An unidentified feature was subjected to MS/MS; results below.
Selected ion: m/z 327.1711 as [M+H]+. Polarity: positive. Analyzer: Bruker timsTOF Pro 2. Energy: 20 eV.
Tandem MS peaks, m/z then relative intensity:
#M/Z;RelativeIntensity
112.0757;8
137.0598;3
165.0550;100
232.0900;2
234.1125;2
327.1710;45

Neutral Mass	326.1630
Precursor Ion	C19H23N2O3+
Fragments	165.0550 C9H9O3+
Formula	C19H22N2O3
Rdbe	10
Groups	amide; methoxy; aniline nitrogen; benzene ring; pyrrolidine
Smiles	c1cccc(NC2CCN(C(=O)c3cc(OC)cc(OC)c3)C2)c1
Name	1-(3,5-dimethoxybenzoyl)-N-phenylpyrrolidin-3-amine
